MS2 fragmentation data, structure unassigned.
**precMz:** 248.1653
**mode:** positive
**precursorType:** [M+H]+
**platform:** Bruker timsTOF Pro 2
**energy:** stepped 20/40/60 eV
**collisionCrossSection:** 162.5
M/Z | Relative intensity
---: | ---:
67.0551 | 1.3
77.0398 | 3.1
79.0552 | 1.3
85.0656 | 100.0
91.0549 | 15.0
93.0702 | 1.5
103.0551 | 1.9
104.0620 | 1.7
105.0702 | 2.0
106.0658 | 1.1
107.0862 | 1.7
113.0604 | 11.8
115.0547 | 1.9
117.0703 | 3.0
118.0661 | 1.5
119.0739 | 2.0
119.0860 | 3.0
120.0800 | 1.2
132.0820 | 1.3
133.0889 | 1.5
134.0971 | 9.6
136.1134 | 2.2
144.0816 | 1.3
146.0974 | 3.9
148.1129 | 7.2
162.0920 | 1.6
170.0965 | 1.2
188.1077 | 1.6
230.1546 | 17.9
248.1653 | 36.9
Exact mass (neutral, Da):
247.1572
Any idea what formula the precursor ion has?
C15H22NO2+
For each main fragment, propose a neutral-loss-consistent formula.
230.1546 C15H20NO+; 148.1129 C10H14N+; 146.0974 C10H12N+; 134.0971 C9H12N+; 113.0604 C6H9O2+; 91.0549 C7H7+; 85.0656 C5H9O+; 77.0398 C6H5+
What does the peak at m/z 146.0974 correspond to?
C10H12N+
What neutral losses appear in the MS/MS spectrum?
H2O (water) to 230.1546
Which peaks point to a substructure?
91.0549 = benzyl/tropylium, 77.0398 = phenyl
Which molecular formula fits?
C15H21NO2
Q: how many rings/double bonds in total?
6
Identify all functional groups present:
amide; benzene ring
Connectivity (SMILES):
CCc1cc(NC(=O)C2(C)CCOC2)ccc1C
